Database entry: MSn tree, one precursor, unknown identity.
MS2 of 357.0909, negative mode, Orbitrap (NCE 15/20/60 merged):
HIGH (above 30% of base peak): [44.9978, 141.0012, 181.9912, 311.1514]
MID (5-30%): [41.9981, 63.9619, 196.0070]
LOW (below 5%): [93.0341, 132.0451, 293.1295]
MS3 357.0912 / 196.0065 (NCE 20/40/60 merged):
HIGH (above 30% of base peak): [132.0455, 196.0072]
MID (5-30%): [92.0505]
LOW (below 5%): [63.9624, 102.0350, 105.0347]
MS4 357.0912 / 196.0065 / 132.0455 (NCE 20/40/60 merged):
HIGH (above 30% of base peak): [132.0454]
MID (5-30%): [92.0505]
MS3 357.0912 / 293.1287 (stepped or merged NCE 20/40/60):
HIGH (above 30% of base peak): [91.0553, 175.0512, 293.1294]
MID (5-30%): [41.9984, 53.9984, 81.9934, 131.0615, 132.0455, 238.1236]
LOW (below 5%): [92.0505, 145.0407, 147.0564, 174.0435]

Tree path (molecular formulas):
C18H17N2O4S-, minus C10H11NO gives C8H6NO3S-, minus O2S gives C8H6NO-
C18H17N2O4S-, minus O2S gives C18H17N2O2-
ADDUCT: [M-H]-
FORMULA: C18H18N2O4S
SMILES: CC(Cc1ccccc1)NC(=O)CN1C(=O)c2ccccc2S1(=O)=O
